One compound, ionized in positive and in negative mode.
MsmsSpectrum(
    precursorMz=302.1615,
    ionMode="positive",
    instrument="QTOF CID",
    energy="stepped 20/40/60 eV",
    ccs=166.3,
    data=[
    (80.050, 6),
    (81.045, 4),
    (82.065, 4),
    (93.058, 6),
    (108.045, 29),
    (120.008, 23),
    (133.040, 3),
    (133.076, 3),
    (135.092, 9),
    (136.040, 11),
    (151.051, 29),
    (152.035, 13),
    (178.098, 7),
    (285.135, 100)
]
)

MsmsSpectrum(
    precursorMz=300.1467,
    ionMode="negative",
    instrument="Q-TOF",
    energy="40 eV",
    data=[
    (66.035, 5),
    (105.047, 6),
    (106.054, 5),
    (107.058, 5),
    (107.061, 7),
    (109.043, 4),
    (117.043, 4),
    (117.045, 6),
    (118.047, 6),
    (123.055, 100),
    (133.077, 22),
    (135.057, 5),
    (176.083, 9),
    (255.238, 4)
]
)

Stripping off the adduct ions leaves 301.1542 from 302.1615 as [M+H]+, 301.1540 from 300.1467 as [M-H]-.
formula: C15H19N5O2
fragments: from the [M-H]- precursor, 176.083 C9H10N3O-; 133.077 C8H9N2-; 123.055 C6H7N2O-; 107.061 C6H7N2-; 105.047 C6H5N2-
smiles: Cn1cc(C(N)=O)cc1C(=O)N1CCCCC1c1cc[nH]n1
